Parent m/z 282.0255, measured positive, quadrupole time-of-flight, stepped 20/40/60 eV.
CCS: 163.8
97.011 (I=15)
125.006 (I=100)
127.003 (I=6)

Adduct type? [M+H]+. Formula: C12H11NO3S2. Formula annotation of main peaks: 125.006 C6H5OS+; 97.011 C5H5S+. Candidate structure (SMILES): COC(=O)c1csc(NC(=O)c2cscc2C)c1.
